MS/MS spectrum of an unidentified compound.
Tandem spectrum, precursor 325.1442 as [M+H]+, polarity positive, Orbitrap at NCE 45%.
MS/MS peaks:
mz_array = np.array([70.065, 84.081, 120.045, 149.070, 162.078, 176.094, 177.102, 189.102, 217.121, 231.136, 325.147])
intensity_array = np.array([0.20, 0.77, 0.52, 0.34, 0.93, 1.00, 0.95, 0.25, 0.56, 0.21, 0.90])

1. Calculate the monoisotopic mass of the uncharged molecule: 324.1368
2. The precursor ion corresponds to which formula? C13H21N6O2S+
3. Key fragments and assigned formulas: 176.094 C8H10N5+; 162.078 C7H8N5+; 84.081 C5H10N+
4. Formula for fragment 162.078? C7H8N5+
5. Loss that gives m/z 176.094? C5H11NO2S
6. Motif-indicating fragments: 84.081 = tetrahydropyridinium (piperidine type)
7. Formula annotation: C13H20N6O2S
8. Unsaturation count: 7
9. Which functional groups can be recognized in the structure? sulfonamide; piperidine; imidazole; pyrimidine
10. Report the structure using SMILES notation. CN(C1CCN(c2ncnc3ncn(C)c23)CC1)S(C)(=O)=O
